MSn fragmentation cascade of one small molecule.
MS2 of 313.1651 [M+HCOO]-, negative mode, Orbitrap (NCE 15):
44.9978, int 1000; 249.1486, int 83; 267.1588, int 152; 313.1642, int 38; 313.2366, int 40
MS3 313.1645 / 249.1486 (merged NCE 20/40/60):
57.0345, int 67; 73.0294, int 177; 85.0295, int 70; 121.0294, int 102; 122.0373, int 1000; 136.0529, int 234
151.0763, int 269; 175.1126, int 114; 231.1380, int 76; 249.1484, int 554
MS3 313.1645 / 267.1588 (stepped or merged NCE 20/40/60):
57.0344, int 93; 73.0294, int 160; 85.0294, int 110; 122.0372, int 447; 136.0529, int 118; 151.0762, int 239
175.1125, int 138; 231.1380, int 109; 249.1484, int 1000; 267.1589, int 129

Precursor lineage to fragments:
C16H25O6-, minus CH4O3 gives C15H21O3-
C16H25O6-, minus CH2O2 gives C15H23O4-
1. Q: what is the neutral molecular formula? C15H24O4
2. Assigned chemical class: Oxepanes
3. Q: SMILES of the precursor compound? C12OC1(C)C(O)CC1(C(C(=C)C)CC(O)C1C)C2O
